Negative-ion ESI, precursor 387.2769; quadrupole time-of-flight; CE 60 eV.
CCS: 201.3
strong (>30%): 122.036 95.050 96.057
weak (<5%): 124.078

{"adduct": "[M-H]-", "neutral_mass": "388.2838", "formula": "C22H36N4O2", "smiles": "Cc1cc(NC(=O)C2CCC(NC(=O)CC3CCCCC3)CC2)nn1C(C)C"}
